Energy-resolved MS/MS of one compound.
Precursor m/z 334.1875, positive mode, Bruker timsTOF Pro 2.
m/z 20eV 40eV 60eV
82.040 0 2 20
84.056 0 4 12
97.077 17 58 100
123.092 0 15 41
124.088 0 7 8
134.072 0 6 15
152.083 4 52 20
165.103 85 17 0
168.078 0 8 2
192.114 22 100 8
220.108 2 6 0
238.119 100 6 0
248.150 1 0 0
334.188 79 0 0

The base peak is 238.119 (C11H16N3O3+) when the collision energy is low and 97.077 (C5H9N2+) when it is high.
1. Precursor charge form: [M+H]+
2. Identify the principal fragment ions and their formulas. 238.119 C11H16N3O3+; 192.114 C10H14N3O+; 165.103 C9H13N2O+; 152.083 C7H10N3O+; 134.072 C7H8N3+; 123.092 C7H11N2+; 97.077 C5H9N2+; 84.056 C3H6N3+
3. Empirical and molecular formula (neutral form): C16H23N5O3
4. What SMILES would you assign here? O=C(O)C(C)(C)n1cc(NC(=O)CC(C)n2nc(C)cc2C)cn1
